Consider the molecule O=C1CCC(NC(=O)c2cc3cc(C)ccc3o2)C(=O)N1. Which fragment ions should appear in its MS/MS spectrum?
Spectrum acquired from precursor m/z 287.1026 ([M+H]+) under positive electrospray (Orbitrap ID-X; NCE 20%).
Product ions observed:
84.044 : 0.10 (C4H6NO+) | 159.044 : 1.00 (C10H7O2+) | 176.071 : 0.87 (C10H10NO2+) | 269.092 : 0.02 (C15H13N2O3+) | 287.102 : 0.02 (C15H15N2O4+)
